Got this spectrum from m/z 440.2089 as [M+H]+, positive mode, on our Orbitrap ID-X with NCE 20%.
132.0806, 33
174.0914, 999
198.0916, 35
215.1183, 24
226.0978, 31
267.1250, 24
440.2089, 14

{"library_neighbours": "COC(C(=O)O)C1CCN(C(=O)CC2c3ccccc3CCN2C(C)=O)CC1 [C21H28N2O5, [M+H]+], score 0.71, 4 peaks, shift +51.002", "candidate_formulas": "C14H32ClF2N5O6 (+1.6 ppm), C26H25N5O2 (+1.8 ppm), C15H33N7O4S2 (-4.4 ppm), C22H31ClFN3O3 (-5.0 ppm); 62 CHNOPSFCl formulas within 5 ppm", "formula": "C26H25N5O2", "fragments": "174.0914 C11H12NO+, 132.0806 C9H10N+", "smiles": "CC(=O)N1CCC(NC(=O)c2cc(-c3ccccc3)nc3c2c(C)nn3C)c2ccccc21"}
